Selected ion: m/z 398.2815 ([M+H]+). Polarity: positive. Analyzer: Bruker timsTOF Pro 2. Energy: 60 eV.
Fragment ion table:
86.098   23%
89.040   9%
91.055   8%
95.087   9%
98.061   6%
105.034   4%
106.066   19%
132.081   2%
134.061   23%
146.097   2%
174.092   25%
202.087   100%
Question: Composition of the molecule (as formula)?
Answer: C24H35N3O2
Question: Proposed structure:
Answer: O=C(NCC1(N2CCCCC2)CCCCC1)c1ccc(CN2CCCC2=O)cc1
